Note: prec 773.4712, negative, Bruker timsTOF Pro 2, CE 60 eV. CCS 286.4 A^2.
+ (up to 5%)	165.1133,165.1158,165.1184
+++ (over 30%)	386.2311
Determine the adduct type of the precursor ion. [2M-H]-
Provide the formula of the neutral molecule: C19H29N7O2
Can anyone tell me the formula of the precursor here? C38H57N14O4-
Canonical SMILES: CC1Cc2c(nn(C)c2C(=O)N2CCC(c3nc(N(C)C)n[nH]3)CC2)C(C)O1
